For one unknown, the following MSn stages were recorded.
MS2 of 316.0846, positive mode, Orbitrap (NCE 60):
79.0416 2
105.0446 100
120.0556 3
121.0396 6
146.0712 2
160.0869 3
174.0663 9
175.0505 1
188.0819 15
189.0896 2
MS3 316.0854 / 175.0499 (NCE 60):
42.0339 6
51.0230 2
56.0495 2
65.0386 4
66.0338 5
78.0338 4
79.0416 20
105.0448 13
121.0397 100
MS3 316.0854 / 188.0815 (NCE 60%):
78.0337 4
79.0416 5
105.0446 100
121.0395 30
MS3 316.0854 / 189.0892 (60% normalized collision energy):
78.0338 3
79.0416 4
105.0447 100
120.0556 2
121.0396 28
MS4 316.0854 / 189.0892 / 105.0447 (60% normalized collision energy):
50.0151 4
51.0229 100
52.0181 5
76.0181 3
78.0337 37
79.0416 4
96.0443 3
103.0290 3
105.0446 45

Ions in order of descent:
C16H15ClN3O2+, minus C7H8ClN gives C9H7N2O2+
C16H15ClN3O2+, minus C6H5ClO gives C10H10N3O+
C16H15ClN3O2+, minus C6H4ClO gives C10H11N3O+
{"adduct": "[M+H]+", "formula": "C16H14ClN3O2", "smiles": "CC(C)(Oc1ccc(Cl)cc1)c1nc(-c2ccncc2)no1"}
